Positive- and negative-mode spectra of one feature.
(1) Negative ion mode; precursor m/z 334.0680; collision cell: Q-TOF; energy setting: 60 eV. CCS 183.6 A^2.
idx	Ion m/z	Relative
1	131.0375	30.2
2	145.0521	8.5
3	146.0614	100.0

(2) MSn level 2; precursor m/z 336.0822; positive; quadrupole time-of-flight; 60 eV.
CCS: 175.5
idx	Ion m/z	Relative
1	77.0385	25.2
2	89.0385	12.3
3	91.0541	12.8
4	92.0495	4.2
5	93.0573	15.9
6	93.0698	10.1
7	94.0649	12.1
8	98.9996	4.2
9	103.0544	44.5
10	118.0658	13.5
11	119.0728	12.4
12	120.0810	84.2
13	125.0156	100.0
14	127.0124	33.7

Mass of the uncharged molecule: 335.0753 from 334.0680 as [M-H]-; 335.0749 from 336.0822 as [M+H]+.
FORMULA	C17H18ClNO2S
FRAGMENTS	from the [M-H]- precursor, 146.0614 C9H8NO-, 145.0521 C9H7NO-, 131.0375 C8H5NO-
SMILES	Cc1c(CS(C)=O)cccc1NC(=O)Cc1cccc(Cl)c1
